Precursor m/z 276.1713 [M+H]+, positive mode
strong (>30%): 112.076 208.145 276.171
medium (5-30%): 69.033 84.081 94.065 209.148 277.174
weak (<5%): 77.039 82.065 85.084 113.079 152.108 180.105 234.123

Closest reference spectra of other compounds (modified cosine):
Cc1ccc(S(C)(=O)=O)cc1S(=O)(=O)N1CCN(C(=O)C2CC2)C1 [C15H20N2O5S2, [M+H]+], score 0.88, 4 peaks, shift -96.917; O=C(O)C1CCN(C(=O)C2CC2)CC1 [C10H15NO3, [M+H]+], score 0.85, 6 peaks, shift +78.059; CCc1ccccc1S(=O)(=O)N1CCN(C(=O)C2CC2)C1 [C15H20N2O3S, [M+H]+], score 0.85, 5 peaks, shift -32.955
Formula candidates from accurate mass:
C15H21N3O2 (+2.3 ppm), C13H26NO3P (-3.7 ppm), C10H21F4N3O (+7.1 ppm), C8H18FN9O (+8.0 ppm); 9 CHNOPSFCl formulas within 10 ppm
Q: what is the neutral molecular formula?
C15H21N3O2
Annotated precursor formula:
C15H22N3O2+
Major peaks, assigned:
208.145 C11H18N3O+, 112.076 C6H10NO+, 94.065 C6H8N+, 84.081 C5H10N+, 69.033 C4H5O+
Diagnostic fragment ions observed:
84.081 = tetrahydropyridinium (piperidine type)
Moieties:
amide, piperidine
Enter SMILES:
O=C(C1CC1)N1CCC(c2nc(C3CCC3)no2)CC1
Which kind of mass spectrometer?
Bruker timsTOF Pro 2
Collision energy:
stepped 20/40/60 eV
CCS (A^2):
167.9
